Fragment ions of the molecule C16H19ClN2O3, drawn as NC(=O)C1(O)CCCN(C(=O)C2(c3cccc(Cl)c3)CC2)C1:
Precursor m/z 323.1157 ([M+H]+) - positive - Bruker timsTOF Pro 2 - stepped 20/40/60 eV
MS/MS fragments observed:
large	115.055 [C9H7+], 116.063 [C9H8+], 151.032 [C9H8Cl+], 179.026 [C10H8ClO+], 323.115 [C16H20ClN2O3+]
medium	127.087 [C6H11N2O+], 278.094 [C15H17ClNO2+]
small	84.081 [C5H10N+]
CCS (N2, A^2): 173.2
